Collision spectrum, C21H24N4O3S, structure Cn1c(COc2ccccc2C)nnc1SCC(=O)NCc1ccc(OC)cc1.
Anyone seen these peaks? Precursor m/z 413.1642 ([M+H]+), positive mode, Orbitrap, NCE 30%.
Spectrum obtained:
m/z        RA         Annotation
121.0643   100        C8H9O+
130.0429   5          C4H8N3S+
146.0595   3          C9H8NO+
169.0301   5          C6H7N3OS+
177.0783   2          C10H11NO2+
276.0801   16         C13H14N3O2S+
305.1065   6          C14H17N4O2S+
